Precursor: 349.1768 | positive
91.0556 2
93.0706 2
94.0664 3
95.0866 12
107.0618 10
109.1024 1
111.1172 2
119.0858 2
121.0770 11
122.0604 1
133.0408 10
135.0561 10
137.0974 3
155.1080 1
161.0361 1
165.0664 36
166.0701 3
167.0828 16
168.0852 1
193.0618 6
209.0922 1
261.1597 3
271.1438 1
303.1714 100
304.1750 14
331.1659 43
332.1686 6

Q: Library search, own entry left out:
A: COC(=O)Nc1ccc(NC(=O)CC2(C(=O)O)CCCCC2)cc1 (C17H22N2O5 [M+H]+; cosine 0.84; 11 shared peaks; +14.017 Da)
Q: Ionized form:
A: [M+H]+
Q: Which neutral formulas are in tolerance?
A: C18H24N2O5 (+2.9 ppm), C16H21FN6O2 (-4.2 ppm), C21H26F2S (-8.1 ppm), C14H26FN4O3P (-9.0 ppm); 51 CHNOPSFCl formulas within 10 ppm
Q: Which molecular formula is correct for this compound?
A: C18H24N2O5
Q: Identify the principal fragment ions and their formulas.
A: 331.1659 C18H23N2O4+; 303.1714 C17H23N2O3+; 167.0828 C8H11N2O2+; 165.0664 C8H9N2O2+; 95.0866 C7H11+
Q: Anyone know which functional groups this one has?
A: carboxylic acid; amide; methoxy; carbamate; benzene ring
Q: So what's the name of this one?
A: 1-[({4-[(methoxycarbonyl)amino]phenyl}carbamoyl)methyl]cycloheptane-1-carboxylic acid
Q: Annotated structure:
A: COC(=O)Nc1ccc(NC(=O)CC2(C(=O)O)CCCCCC2)cc1
Q: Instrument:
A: Bruker timsTOF Pro 2
Q: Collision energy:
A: stepped 20/40/60 eV
Q: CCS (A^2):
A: 269.9
